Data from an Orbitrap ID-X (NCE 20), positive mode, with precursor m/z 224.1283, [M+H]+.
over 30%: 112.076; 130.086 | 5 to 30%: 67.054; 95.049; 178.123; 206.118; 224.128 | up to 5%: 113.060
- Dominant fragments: 206.118 C12H16NO2+; 178.123 C11H16NO+; 130.086 C6H12NO2+; 112.076 C6H10NO+; 95.049 C6H7O+; 67.054 C5H7+
- Proposed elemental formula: C12H17NO3
- From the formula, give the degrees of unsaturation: 5
- Structure, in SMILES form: O=C(O)C1CCC(NC(=O)C2CC=CC2)C1
